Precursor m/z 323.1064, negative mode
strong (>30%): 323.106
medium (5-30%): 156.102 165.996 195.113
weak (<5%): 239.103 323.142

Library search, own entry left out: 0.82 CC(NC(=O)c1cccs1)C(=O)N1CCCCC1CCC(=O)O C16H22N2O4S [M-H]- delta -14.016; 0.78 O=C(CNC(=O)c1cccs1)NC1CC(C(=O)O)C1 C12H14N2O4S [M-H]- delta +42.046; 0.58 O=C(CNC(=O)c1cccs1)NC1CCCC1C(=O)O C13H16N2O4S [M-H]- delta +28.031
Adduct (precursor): [M-H]-
Identify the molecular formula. C15H20N2O4S
Assign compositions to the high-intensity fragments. 195.113 C10H15N2O2-; 165.996 C7H4NO2S-; 156.102 C8H14NO2-
Which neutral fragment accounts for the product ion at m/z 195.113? C5H4O2S
Total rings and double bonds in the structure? 7
Candidate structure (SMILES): O=C(O)CCC1CCCN(C(=O)CNC(=O)c2cccs2)C1
Instrument: Orbitrap ID-X
Energy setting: NCE 20%
